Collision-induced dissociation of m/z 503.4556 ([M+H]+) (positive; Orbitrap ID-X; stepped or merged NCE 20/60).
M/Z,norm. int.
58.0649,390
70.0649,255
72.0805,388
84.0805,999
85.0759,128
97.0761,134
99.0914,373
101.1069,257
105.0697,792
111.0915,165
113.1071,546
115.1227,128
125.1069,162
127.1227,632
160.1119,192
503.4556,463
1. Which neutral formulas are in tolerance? C25H55FN8O (+0.1 ppm), C28H54N8 (+2.3 ppm), C25H58N8S (-4.4 ppm); 6 CHNOPSFCl formulas within 5 ppm
2. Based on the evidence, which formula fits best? C28H54N8
3. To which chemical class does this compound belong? Phenylmethylamines
4. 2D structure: c1cc(CN2CCCNCCNCCCNCC2)ccc1CN1CCCNCCNCCCNCC1
5. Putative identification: Plerixafor
